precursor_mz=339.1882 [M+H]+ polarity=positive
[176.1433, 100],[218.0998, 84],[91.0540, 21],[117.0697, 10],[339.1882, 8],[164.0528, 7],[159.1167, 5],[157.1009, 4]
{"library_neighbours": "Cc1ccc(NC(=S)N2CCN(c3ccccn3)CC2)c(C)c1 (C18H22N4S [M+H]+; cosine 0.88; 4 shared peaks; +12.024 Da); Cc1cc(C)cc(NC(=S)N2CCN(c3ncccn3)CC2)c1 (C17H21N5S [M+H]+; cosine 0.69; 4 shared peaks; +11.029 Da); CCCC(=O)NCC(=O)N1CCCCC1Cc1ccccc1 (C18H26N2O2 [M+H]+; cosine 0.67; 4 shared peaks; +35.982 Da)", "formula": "C21H26N2S", "fragments": "218.0998 C13H16NS+, 176.1433 C12H18N+, 91.0540 C7H7+", "groups": "aniline nitrogen, benzene ring, piperidine", "smiles": "Cc1cc(C)cc(NC(=S)N2CCC(Cc3ccccc3)CC2)c1", "instrument": "Orbitrap ID-X", "collision_energy": "30% (normalized)"}
